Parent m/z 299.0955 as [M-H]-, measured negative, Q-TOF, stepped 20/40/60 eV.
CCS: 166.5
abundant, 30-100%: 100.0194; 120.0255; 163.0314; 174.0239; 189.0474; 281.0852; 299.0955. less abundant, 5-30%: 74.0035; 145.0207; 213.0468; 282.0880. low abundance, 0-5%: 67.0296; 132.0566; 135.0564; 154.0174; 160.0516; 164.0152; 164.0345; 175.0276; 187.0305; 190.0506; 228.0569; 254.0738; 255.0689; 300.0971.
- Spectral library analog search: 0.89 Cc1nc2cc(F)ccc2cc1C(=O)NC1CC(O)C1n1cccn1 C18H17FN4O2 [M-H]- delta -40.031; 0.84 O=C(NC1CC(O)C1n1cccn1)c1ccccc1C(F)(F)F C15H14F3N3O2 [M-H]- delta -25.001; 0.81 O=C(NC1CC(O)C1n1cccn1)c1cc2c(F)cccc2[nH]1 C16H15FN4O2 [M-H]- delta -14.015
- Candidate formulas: C15H13FN4O2 (+1.7 ppm), C11H18F2O7 (+2.4 ppm), C10H16N6O3S (+7.7 ppm), C8H18FN4O5P (+9.6 ppm); 42 CHNOPSFCl formulas within 10 ppm
- Identify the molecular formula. C15H13FN4O2
- Substructures: amide; alcohol; nitrile; benzene ring; pyrazole; aryl fluoride
- Predicted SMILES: N#Cc1cc(C(=O)NC2CC(O)C2n2cccn2)ccc1F
